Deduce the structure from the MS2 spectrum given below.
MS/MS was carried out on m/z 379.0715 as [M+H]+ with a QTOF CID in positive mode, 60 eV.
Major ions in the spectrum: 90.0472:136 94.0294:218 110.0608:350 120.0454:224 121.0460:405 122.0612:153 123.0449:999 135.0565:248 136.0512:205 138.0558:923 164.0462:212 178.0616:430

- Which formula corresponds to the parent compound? C15H14N4O6S
- Candidate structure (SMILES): Cc1cc(-c2nnc(NS(=O)(=O)c3ccc([N+](=O)[O-])cc3C)o2)c(C)o1
